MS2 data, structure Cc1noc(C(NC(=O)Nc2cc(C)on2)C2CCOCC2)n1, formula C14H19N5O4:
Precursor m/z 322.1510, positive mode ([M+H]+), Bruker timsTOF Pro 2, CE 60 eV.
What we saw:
67.0544, 203 C5H7+; 69.0084, 210 C2HN2O+; 69.0450, 208 C3H5N2+; 69.9925, 640; 79.0543, 159 C6H7+; 83.0239, 246 C3H3N2O+;
97.0653, 509 C6H9O+; 125.0353, 999 C5H5N2O2+
CCS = 175.3
